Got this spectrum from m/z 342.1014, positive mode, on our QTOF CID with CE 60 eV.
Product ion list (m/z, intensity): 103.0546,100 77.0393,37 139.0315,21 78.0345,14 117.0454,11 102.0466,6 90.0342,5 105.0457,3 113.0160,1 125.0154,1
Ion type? [M+H]+. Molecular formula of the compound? C18H16ClN3O2. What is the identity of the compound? N-[2-(4-chlorophenyl)ethyl]-N-methyl-3-(pyridin-2-yl)-1,2-oxazole-5-carboxamide. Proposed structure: CN(CCc1ccc(Cl)cc1)C(=O)c1cc(-c2ccccn2)no1.
